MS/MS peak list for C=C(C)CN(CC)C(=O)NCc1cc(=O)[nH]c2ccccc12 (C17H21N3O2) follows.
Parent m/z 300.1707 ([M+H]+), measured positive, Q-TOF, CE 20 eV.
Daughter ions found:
100.1125   100 = C6H14N+
126.0920   7 = C7H12NO+
201.0666   15 = C11H9N2O2+
300.1717   78 = C17H22N3O2+
CCS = 173.8
